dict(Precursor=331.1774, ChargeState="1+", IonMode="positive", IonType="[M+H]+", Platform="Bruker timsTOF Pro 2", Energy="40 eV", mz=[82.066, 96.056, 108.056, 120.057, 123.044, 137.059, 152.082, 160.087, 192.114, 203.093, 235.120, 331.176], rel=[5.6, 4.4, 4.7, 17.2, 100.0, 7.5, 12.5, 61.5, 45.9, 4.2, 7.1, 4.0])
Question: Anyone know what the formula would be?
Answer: C17H22N4O3
Question: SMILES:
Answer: COC1CC(CNC(=O)c2cc(C)c(C)o2)N(c2ccncn2)C1
